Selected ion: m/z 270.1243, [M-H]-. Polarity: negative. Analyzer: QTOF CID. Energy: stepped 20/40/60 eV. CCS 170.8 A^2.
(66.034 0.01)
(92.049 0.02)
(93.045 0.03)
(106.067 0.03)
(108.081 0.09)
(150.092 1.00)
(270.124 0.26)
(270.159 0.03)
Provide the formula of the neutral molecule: C15H17N3O2. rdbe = 9. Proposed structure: Cc1ccc(C2CCCN2C(=O)Nc2ccncc2)o1.
